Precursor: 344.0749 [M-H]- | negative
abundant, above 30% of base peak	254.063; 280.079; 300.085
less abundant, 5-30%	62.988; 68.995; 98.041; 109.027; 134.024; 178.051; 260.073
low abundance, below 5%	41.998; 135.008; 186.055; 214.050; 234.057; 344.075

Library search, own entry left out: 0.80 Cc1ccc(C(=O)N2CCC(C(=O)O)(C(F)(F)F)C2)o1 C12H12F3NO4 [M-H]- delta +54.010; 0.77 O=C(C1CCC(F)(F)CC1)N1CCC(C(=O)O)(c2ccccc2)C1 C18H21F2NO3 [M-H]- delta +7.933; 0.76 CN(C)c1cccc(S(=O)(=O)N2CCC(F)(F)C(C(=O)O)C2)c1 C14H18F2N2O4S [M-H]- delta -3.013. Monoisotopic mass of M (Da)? 345.0824. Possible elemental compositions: C13H16F5NO2S (0.0 ppm), C15H14F3NO5 (-0.7 ppm), C7H16ClF4N5O4 (-1.5 ppm), C12H15N3O9 (+3.9 ppm); 44 CHNOPSFCl formulas within 5 ppm. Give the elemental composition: C15H14F3NO5. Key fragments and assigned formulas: 300.085 C14H13F3NO3-; 280.079 C14H12F2NO3-; 178.051 C9H8NO3-; 134.024 C7H4NO2-; 68.995 CF3-. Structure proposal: O=C(c1ccc2c(c1)OCCO2)N1CCC(C(=O)O)(C(F)(F)F)C1. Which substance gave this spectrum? 1-(2,3-dihydro-1,4-benzodioxine-6-carbonyl)-3-(trifluoromethyl)pyrrolidine-3-carboxylic acid. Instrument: Orbitrap ID-X. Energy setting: NCE 15/20/60 merged.
